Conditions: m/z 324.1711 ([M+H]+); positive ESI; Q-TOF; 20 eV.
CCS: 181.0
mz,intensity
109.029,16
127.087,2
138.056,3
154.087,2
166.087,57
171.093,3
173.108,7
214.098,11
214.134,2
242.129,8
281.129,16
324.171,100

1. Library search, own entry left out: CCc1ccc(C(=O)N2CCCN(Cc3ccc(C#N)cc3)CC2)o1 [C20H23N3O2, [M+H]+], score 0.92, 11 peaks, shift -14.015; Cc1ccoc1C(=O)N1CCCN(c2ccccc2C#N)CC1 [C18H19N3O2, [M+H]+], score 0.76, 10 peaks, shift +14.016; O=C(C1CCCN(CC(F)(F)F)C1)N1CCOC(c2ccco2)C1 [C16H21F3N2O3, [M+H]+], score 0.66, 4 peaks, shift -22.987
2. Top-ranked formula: C19H21N3O2
3. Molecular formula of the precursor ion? C19H22N3O2+
4. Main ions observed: 281.129 C17H17N2O2+; 166.087 C9H12NO2+; 109.029 C6H5O2+
5. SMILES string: Cc1ccc(C(=O)N2CCCN(Cc3ccc(C#N)cc3)CC2)o1
